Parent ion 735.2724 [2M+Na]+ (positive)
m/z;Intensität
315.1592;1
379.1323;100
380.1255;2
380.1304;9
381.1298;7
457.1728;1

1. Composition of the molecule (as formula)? C17H20N6OS
2. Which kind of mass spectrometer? Bruker timsTOF Pro 2
3. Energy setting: 20 eV
4. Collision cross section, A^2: 266.5
